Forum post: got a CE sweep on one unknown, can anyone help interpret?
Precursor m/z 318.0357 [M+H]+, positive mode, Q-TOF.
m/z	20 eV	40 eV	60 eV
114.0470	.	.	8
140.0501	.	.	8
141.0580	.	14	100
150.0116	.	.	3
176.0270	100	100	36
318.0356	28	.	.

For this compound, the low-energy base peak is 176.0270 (C10H7ClN+) and the high-energy base peak is 141.0580 (C10H7N+).
Q: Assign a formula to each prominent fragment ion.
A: 176.0270 C10H7ClN+; 141.0580 C10H7N+
Q: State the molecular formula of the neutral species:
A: C16H12ClNO2S
Q: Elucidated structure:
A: O=S(=O)(Cc1ccc(Cl)c2cccnc12)c1ccccc1
